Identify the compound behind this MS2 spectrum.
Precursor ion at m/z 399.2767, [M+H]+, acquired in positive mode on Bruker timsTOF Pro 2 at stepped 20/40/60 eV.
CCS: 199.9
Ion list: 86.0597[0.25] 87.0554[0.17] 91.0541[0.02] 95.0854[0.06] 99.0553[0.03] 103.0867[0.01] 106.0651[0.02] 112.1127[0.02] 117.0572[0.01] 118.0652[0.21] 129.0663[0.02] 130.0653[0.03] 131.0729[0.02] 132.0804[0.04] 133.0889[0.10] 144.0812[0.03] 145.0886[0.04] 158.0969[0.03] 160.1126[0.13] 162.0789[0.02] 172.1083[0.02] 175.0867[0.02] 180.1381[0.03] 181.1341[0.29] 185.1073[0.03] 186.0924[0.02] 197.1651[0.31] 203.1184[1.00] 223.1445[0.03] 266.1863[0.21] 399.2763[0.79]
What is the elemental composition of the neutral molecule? C23H34N4O2. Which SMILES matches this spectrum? CC(=O)N1CCN(C(=O)NCCN2c3ccccc3CC2C)CC12CCCCC2.
